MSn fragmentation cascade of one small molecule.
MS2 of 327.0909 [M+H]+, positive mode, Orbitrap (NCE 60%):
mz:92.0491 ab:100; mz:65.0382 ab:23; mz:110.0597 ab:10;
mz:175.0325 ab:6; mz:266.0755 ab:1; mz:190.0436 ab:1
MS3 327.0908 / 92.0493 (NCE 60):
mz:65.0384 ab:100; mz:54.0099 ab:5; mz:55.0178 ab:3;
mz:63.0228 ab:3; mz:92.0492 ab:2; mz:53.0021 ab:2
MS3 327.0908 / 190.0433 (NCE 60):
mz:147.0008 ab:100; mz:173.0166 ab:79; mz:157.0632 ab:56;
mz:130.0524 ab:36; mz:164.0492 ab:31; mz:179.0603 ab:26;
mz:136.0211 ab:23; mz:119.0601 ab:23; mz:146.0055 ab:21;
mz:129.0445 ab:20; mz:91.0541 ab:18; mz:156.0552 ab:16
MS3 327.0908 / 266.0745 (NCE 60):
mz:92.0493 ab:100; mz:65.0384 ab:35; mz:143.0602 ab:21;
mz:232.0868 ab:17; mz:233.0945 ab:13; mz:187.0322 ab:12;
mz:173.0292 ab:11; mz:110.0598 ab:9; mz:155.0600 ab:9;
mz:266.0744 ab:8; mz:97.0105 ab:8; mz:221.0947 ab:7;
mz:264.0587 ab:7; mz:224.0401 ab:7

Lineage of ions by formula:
C16H15N4O2S+, minus C10H9N3O2S gives C6H6N+
C16H15N4O2S+, minus C7H7NO2 gives C9H8N3S+
C16H15N4O2S+, minus CH3NO2 gives C15H12N3S+
{"formula": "C16H14N4O2S", "smiles": "O=C(NCc1nccnc1-c1cccs1)OCc1cccnc1"}
